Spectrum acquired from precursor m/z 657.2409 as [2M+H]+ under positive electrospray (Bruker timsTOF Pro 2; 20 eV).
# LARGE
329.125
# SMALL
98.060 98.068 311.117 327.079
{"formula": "C16H16N4O4", "smiles": "CN1CC(NC(=O)c2cc(C(=O)O)nn2-c2ccccc2)CC1=O"}
